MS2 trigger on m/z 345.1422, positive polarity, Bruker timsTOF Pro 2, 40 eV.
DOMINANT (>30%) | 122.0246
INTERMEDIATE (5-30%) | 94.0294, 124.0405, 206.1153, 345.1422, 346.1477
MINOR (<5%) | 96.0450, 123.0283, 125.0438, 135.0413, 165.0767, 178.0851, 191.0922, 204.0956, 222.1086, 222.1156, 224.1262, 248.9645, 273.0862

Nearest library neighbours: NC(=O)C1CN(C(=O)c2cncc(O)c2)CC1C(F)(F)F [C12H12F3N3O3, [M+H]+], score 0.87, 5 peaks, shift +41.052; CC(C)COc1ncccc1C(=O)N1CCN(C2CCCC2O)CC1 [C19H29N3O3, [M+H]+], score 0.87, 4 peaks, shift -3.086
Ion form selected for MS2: [M+H]+
Formula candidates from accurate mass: C16H19F3N2O3 (+0.4 ppm), C11H17FN8O4 (-2.2 ppm), C24H21Cl (+5.1 ppm); 70 CHNOPSFCl formulas within 10 ppm
Anyone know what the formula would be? C16H19F3N2O3
Label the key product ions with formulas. 206.1153 C10H15F3N+
Please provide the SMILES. O=C(c1cncc(O)c1)N1CCC(C(F)(F)F)C2(CCOCC2)C1
